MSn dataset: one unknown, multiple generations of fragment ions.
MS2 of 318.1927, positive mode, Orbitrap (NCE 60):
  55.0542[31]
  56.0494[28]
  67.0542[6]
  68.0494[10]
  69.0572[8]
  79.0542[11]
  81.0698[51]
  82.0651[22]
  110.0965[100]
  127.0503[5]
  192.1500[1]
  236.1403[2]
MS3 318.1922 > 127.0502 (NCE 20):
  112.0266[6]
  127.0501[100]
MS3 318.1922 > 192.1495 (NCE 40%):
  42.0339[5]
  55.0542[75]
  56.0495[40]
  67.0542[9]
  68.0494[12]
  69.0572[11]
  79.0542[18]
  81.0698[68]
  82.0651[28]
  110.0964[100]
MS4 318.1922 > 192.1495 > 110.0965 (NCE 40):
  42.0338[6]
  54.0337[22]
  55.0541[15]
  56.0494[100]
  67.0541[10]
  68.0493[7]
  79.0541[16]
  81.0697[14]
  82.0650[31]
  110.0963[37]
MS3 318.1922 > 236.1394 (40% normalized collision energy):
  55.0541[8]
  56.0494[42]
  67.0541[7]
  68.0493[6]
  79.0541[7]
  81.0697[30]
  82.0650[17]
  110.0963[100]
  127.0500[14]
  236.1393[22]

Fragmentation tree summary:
C16H24N5O2+ -(C11H17N3)-> C5H7N2O2+
C16H24N5O2+ -(C5H6N2O2)-> C11H18N3+ -(C4H6N2)-> C7H12N+
C16H24N5O2+ -(C4H6N2)-> C12H18N3O2+
{"adduct": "[M+H]+", "formula": "C16H23N5O2", "smiles": "COc1cnc(OC2CCN(CCn3cc(C)cn3)CC2)nc1"}
